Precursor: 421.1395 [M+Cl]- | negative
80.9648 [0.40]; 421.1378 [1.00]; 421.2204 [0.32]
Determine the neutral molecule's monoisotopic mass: 386.1703. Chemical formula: C18H22N6O4. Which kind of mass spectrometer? Orbitrap ID-X. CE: NCE 15/20/60 merged.
